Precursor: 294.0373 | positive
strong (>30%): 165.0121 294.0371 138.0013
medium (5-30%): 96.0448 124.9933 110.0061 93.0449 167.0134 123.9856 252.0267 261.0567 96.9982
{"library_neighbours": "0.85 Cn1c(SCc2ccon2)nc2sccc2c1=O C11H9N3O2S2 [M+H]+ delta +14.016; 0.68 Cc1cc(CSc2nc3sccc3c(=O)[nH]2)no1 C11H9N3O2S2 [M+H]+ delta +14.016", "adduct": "[M+H]+", "formula": "C12H11N3O2S2", "smiles": "Cc1cc(CSc2nc3sccc3c(=O)n2C)no1", "instrument": "Bruker timsTOF Pro 2", "collision_energy": "stepped 20/40/60 eV", "ccs": "158.9"}
